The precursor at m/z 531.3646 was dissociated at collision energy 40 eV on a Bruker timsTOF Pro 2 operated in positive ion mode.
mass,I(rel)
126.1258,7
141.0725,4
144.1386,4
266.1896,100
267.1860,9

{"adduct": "[2M+H]+", "formula": "C14H23N3O2", "precursor_ion": "C28H47N6O4+", "smiles": "Cc1cc(CC(=O)N2CCC(CO)(C(C)C)C2)n[nH]1"}
